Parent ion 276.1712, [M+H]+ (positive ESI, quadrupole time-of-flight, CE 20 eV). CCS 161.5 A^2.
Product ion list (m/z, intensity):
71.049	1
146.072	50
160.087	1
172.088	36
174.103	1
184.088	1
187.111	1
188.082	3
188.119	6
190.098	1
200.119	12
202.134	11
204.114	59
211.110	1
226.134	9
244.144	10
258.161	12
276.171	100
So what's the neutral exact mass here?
275.1634
Deduce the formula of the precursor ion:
C15H22N3O2+
Peak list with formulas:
258.161 C15H20N3O+; 244.144 C14H18N3O+; 226.134 C14H16N3+; 204.114 C11H14N3O+; 202.134 C12H16N3+; 200.119 C12H14N3+; 172.088 C10H10N3+; 146.072 C8H8N3+
Formula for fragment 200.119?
C12H14N3+
Characteristic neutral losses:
H2O (water) to 258.161, CH4O (methanol) to 244.144, C3H6O2 (C3H6O2 (methyl acetate or propionic acid)) to 202.134
Chemical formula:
C15H21N3O2
Rings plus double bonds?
7
What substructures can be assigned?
methoxy, aniline nitrogen, nitrile, pyridine, morpholine
Suggested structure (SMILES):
COCC1CN(c2nc(C)ccc2C#N)CC(C)(C)O1
